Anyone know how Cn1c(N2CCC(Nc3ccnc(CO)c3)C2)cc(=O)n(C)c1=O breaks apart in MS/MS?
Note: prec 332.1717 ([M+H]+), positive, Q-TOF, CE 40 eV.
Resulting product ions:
119.063(137)
121.076(83) = C7H9N2+
132.079(116)
137.071(489) = C7H9N2O+
158.084(113) = C10H10N2+
159.092(1000) = C10H11N2+
161.108(67) = C10H13N2+
177.103(959) = C10H13N2O+
216.113(62)
226.098(94)
275.151(149)
332.173(126) = C16H22N5O3+
